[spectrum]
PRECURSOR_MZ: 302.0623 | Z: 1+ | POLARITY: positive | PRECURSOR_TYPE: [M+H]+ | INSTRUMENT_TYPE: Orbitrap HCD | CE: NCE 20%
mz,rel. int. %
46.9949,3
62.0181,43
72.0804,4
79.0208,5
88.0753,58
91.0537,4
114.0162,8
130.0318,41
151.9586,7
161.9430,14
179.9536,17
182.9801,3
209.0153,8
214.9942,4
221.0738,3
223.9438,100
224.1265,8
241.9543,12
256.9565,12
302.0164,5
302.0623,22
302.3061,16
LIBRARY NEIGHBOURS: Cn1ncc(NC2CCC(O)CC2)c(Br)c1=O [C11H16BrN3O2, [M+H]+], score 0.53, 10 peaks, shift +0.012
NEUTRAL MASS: 301.0555
FORMULA: C11H15N3O3S2
